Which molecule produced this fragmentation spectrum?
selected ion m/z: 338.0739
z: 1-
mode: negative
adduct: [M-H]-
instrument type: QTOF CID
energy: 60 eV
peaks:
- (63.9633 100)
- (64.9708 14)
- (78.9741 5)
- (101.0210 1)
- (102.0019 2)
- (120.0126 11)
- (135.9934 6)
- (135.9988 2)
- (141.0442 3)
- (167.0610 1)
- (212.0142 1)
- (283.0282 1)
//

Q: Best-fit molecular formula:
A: C15H18ClN3O2S
Q: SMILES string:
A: N#Cc1cc(Cl)ccc1CN1CCC(S(=O)(=O)NC2CC2)C1
